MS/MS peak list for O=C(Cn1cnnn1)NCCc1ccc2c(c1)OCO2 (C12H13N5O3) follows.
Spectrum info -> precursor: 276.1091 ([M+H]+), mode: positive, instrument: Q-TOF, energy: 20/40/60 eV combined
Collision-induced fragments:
abundant, above 30% of base peak | 91.054 [C7H7+], 119.049 [C8H7O+], 149.060 [C9H9O2+]
less abundant, 5-30% | 77.038 [C6H5+], 164.072 [C9H10NO2+]
low abundance, below 5% | 103.051, 132.046 [C8H6NO+], 135.045 [C8H7O2+], 164.067, 178.088 [C10H12NO2+], 220.111
Collision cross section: 157.3
